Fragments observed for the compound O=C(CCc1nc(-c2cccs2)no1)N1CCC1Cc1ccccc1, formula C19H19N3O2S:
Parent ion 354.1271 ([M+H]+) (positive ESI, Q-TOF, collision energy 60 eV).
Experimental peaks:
Strong at m/z 91.0548 [C7H7+].
Medium at m/z 110.0063,115.0546 [C9H7+],116.0624 [C9H8+],129.0704 [C10H9+],131.0860 [C10H11+],136.0221.
Weak at m/z 100.0220,103.0550 [C8H7+],125.0176 [C5H5N2S+],127.0547 [C10H7+],128.0623 [C10H8+],134.0069,179.0278 [C8H7N2OS+].
Collision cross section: 184.5
